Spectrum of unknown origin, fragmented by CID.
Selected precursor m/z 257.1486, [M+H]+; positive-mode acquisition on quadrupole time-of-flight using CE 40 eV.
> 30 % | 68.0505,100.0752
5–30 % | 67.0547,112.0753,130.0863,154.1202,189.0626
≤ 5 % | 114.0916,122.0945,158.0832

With [M+H]+ as the ion type, we get M = 257.1486 - 1.0073 = 256.1413.
Of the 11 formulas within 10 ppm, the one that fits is C12H20N2O4 (-3.8 ppm, RDBE 4).
Assigned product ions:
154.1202 C9H16NO+, loss of C3H5NO3
130.0863 C6H12NO2+, loss of C6H9NO2
114.0916 C6H12NO+, loss of C6H9NO3
112.0753 C6H10NO+, loss of C6H11NO3
100.0752 C5H10NO+, loss of C7H11NO3
68.0505 C4H6N+, loss of C8H15NO4
67.0547 C5H7+, loss of C7H14N2O4
These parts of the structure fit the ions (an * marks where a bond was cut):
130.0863 *CC(CC(*)C(N)=O)OC
100.0752 *C1CC(OC)CN1*
Identified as (2S,4S)-1-[2-(cyclopropylmethoxy)acetyl]-4-methoxypyrrolidine-2-carboxamide (C12H20N2O4); SMILES: COC1CC(C(N)=O)N(C(=O)COCC2CC2)C1
Similar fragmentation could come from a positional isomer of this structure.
